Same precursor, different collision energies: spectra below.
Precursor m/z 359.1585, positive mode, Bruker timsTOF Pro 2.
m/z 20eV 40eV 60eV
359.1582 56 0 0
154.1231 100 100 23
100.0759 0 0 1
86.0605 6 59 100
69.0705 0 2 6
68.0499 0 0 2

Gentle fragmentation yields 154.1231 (C9H16NO+) as the main ion, while stronger fragmentation makes 86.0605 (C4H8NO+) the main ion.
adduct: [M+H]+
formula: C17H21F3N2O3
smiles: O=C(Nc1cccc(OC(F)(F)F)c1)C1COCCN1CC1CCC1
name: 4-(cyclobutylmethyl)-N-[3-(trifluoromethoxy)phenyl]morpholine-3-carboxamide
